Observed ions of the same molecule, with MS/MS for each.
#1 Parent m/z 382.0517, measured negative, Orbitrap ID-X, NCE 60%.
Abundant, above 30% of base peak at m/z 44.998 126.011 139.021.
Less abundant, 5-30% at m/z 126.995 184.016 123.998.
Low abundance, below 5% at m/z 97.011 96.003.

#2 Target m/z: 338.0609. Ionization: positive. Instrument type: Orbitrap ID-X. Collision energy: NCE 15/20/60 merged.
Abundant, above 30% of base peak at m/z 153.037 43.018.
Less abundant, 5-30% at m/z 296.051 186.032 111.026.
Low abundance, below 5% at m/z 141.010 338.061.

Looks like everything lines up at 337.0535 from 382.0517 as [M+HCOO]-; 337.0536 from 338.0609 as [M+H]+ neutral.
Q: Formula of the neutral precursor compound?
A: C16H16ClNO3S
Q: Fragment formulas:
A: from the [M+H]+ precursor, 296.051 C14H15ClNO2S+; 186.032 C8H9ClNO2+; 153.037 C8H9OS+; 111.026 C6H7S+; 43.018 C2H3O+
Q: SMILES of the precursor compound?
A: CC(=O)c1ccc(CCNC(=O)COc2ccc(Cl)cc2)s1
